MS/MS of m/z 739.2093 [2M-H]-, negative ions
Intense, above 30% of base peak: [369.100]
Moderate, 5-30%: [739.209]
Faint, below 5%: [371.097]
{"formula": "C16H17F3N4OS", "fragments": "369.100 C16H16F3N4OS-", "instrument": "Bruker timsTOF Pro 2", "collision_energy": "20 eV", "ccs": "255.9"}
